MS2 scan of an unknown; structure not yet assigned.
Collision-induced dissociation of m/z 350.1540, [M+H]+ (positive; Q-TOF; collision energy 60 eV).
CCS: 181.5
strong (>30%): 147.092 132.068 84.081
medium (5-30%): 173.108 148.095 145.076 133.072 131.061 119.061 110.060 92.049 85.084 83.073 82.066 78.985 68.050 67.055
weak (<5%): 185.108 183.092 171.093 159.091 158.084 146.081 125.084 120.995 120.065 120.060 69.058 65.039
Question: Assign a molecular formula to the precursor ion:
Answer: C17H24N3O3S+
Question: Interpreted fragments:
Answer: 147.092 C9H11N2+, 132.068 C8H8N2+, 119.061 C7H7N2+, 84.081 C5H10N+, 82.066 C5H8N+
Question: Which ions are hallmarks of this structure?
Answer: 84.081 = tetrahydropyridinium (piperidine type)
Question: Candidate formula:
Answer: C17H23N3O3S
Question: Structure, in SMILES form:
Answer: CCc1nc2ccccc2n1C1CCN(C(=O)CS(C)(=O)=O)CC1
